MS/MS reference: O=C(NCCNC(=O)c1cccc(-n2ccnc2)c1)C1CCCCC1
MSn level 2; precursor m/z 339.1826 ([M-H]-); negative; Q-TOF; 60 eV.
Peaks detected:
strong (>30%): 67.031 [C3H3N2-] 143.062 [C9H7N2-]
medium (5-30%): 126.092 [C7H12NO-]
CCS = 190.8
